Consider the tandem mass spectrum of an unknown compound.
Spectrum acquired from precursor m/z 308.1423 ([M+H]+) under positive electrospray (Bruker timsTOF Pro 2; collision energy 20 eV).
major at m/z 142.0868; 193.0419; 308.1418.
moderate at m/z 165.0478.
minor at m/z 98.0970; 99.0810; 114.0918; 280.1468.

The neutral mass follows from [M+H]+ as 308.1423 - 1.0073 = 307.1350 Da.
At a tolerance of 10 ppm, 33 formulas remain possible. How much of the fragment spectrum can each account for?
C17H22ClNO2 +3.6 ppm, 100%
C8H18FN9OS +3.6 ppm, 100%
C16H22NO3P +4.2 ppm, 100%
C17H22ClNO2 or C16H22NO3P? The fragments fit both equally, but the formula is C17H22ClNO2 (+3.6 ppm, RDBE 7).
Peak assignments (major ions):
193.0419 C11H10ClO+, loss of C6H13NO
165.0478 C10H10Cl+, loss of C7H13NO2
142.0868 C7H12NO2+, loss of C10H11Cl
Product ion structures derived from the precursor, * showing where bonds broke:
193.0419 *C(=O)C1(Cc2cccc(Cl)c2)CC1
165.0478 *C1(Cc2cccc(Cl)c2)CC1
142.0868 *C(=O)N1CCC(CO)CC1
With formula C17H22ClNO2, the structure that explains the spectrum is O=C(N1CCC(CO)CC1)C1(Cc2cccc(Cl)c2)CC1.
Other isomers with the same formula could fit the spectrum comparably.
